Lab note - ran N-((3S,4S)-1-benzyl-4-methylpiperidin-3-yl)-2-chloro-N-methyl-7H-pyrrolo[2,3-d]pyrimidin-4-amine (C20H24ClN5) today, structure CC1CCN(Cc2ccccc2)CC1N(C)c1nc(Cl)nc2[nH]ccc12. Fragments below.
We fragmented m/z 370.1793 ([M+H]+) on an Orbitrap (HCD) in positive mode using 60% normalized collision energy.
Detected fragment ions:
DOMINANT | 91.0541 [C7H7+]
INTERMEDIATE | 207.0435 [C9H8ClN4+] 188.1436 [C13H18N+]
